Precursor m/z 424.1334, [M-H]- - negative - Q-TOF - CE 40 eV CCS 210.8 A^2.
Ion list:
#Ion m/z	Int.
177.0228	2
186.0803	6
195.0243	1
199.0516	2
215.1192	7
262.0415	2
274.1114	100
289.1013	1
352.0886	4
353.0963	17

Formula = C22H23N3O4S
Smiles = c1cc(-c2noc(C3CC(=O)N(CC)C3c3cccc(C)c3)n2)ccc1S(C)(=O)=O
